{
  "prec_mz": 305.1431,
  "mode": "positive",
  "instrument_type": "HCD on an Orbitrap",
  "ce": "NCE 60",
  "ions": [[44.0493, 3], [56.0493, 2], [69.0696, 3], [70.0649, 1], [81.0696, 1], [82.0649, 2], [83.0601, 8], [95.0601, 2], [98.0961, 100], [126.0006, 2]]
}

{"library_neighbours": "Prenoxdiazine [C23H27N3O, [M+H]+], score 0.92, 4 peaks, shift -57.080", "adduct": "[M+H]+", "neutral_mass": "304.1358", "candidate_formulas": "C15H20N4OS (+0.1 ppm), C10H23F2N2O4P (-1.7 ppm), C11H23ClF2N2O3 (-2.3 ppm); 15 CHNOPSFCl formulas within 5 ppm", "formula": "C15H20N4OS", "fragments": "98.0961 C6H12N+, 83.0601 C4H7N2+", "smiles": "Cc1nccn1CC1CCN(C(=O)Nc2cccs2)CC1"}
